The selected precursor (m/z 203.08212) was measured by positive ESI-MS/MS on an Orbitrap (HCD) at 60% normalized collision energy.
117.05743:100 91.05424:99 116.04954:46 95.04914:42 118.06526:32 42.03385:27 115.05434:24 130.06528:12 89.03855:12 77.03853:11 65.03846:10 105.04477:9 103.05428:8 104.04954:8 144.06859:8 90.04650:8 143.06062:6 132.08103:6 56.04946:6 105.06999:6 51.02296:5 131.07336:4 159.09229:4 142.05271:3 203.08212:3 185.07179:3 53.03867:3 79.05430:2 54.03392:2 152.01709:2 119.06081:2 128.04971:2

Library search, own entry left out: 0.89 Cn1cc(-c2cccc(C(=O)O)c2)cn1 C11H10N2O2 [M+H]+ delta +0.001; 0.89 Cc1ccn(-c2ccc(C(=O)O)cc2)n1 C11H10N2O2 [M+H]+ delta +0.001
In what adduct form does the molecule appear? [M+H]+
Neutral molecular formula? C11H10N2O2
Exercise: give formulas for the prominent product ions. 159.09229 C10H11N2+; 144.06859 C9H8N2+; 143.06062 C9H7N2+; 142.05271 C9H6N2+; 77.03853 C6H5+
What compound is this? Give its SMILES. Cn1ncc(C(=O)O)c1-c1ccccc1
